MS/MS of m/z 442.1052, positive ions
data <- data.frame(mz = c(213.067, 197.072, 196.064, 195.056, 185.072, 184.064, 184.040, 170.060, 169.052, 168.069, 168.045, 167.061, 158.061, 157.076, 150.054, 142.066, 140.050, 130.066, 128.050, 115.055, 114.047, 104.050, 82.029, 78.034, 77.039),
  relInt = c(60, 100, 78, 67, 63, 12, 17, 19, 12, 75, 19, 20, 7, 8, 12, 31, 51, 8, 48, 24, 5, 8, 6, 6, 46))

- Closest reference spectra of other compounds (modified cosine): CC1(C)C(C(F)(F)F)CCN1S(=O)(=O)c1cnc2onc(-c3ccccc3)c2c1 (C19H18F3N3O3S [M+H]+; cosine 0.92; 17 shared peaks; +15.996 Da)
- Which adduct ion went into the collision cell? [M+H]+
- Formula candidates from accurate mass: C27H14F3NO2 (+0.6 ppm), C21H16FN3O7 (+1.6 ppm), C19H18F3N3O4S (+2.1 ppm); 273 CHNOPSFCl formulas within 10 ppm
- Composition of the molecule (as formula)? C19H18F3N3O4S
- Annotate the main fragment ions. 150.054 C6H7F3N+, 142.066 C7H9FNO+, 140.050 C7H7FNO+, 115.055 C6H8FO+
- What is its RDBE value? 11
- Library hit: 3-methoxy-1-({3-phenyl-[1,2]oxazolo[5,4-b]pyridin-5-yl}sulfonyl)-3-(trifluoromethyl)piperidine
- Please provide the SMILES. COC1(C(F)(F)F)CCCN(S(=O)(=O)c2cnc3onc(-c4ccccc4)c3c2)C1
- Which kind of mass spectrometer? Bruker timsTOF Pro 2
- Collision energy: 60 eV
- CCS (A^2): 191.6
